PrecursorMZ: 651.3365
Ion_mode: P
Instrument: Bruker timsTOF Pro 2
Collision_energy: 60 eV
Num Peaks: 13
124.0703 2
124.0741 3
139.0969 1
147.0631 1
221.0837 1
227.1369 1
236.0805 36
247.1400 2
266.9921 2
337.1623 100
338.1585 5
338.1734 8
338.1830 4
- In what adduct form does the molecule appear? [2M+Na]+
- What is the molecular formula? C17H22N4O2
- Putative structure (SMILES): CC1(O)CCN(C(=O)NCc2cccc(Cn3cccn3)c2)C1
